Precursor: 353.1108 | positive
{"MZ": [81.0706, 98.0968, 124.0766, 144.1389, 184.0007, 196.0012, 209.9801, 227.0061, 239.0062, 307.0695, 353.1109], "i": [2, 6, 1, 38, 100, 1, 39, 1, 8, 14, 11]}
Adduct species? [M+H]+. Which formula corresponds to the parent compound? C15H20N4O2S2. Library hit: 3-[2-(3-ethoxycyclobutyl)ethyl]-1-[5-(thiophen-3-yl)-1,3,4-thiadiazol-2-yl]urea. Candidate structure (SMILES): CCOC1CC(CCNC(=O)Nc2nnc(-c3ccsc3)s2)C1. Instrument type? Bruker timsTOF Pro 2. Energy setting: 20 eV. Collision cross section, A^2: 193.3.
